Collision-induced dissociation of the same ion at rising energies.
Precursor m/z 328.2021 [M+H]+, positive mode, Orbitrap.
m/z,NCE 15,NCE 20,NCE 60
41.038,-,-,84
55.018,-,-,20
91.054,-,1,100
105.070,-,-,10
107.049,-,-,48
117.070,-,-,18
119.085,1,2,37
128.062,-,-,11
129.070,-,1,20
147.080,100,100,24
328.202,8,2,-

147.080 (C10H11O+) is most intense at low collision energy but is overtaken by 91.054 (C7H7+) at high collision energy.
Fragments: 147.080 C10H11O+; 129.070 C10H9+; 128.062 C10H8+; 119.085 C9H11+; 117.070 C9H9+; 107.049 C7H7O+; 105.070 C8H9+; 91.054 C7H7+
Formula: C19H25N3O2
Smiles: OC1CC(Cn2cccn2)CC1NCc1ccc(OC2CC2)cc1
